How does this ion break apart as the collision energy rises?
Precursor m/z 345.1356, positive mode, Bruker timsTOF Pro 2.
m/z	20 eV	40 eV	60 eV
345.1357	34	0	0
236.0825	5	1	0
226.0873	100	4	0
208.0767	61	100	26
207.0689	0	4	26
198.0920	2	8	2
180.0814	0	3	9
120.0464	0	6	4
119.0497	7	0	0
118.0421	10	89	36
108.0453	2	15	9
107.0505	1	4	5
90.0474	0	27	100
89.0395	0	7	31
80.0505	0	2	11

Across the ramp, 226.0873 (C14H12NO2+) is the base peak at the low end and 90.0474 (C7H6+) at the high end.
1. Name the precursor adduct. [M+H]+
2. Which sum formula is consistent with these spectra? C20H16N4O2
3. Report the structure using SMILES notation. O=C(Nc1ccccc1O)c1ccc(Cn2nnc3ccccc32)cc1
